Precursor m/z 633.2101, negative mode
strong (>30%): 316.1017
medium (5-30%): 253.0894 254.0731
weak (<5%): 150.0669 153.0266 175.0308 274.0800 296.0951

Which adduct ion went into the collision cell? [2M-H]-. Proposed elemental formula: C15H13F2N5O. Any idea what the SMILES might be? N#Cc1cc(F)c(N2CCC(c3cc(O)nc(N)n3)C2)c(F)c1. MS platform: Bruker timsTOF Pro 2. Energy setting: 20/40/60 eV combined. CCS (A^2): 269.8.
